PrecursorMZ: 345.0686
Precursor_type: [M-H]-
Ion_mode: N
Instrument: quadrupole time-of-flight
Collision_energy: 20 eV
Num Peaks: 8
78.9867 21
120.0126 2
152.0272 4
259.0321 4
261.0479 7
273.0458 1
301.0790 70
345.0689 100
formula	C14H19ClN2O4S
fragments	301.0790 C13H18ClN2O2S-, 261.0479 C10H14ClN2O2S-, 78.9867 CH3O2S-
neutral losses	CO2 (carbon dioxide) to 301.0790
smiles	CC1CN(Cc2c(Cl)cccc2C(=O)O)CCN1S(C)(=O)=O
